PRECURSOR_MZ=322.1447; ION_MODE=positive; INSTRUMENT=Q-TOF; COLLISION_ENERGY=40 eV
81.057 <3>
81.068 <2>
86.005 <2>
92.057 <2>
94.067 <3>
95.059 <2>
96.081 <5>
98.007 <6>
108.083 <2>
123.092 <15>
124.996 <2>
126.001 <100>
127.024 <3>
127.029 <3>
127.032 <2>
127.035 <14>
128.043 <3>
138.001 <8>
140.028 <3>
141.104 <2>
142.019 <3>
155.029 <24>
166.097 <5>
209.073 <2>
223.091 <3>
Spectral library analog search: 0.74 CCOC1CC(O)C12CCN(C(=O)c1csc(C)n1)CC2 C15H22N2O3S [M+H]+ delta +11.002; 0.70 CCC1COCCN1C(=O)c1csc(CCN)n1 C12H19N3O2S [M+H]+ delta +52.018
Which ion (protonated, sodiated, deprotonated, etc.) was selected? [M+H]+
What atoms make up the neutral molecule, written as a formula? C13H19N7OS
Putative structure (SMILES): NCCc1nc(C(=O)N2CCCC(Cc3nnn[nH]3)C2)cs1
